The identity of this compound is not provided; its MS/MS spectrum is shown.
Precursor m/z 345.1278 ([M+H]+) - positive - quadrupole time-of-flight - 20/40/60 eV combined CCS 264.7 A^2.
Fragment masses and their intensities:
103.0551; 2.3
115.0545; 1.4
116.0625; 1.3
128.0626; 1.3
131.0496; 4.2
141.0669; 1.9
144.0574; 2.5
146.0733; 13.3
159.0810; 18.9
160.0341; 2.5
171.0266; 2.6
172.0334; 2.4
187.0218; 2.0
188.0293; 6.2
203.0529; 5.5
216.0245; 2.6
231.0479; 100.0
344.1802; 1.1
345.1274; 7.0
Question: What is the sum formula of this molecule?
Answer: C18H20N2O3S
Question: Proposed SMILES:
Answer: CNC(=O)C1CN(C(=O)c2cc(-c3ccc(OC)cc3)c(C)s2)C1
